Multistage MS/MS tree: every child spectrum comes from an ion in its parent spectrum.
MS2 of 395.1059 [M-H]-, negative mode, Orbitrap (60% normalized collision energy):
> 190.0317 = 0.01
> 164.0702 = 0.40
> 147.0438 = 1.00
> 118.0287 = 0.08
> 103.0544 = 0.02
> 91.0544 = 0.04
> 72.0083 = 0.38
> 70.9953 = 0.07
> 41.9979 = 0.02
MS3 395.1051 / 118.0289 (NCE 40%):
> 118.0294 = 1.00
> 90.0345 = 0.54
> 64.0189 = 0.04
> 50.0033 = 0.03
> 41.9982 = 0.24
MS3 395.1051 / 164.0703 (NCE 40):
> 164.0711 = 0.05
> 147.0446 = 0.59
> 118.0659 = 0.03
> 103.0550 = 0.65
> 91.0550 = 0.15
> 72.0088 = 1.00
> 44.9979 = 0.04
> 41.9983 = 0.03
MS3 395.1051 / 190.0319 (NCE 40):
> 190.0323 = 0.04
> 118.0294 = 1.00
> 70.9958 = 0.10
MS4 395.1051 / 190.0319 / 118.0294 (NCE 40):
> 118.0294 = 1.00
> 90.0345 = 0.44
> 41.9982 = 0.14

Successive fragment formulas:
C21H19N2O4S-, minus C11H11NO3 gives C10H8NOS-
{"formula": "C21H20N2O4S", "smiles": "COc1ccccc1-c1nc(CC(=O)NC(Cc2ccccc2)C(=O)O)cs1"}
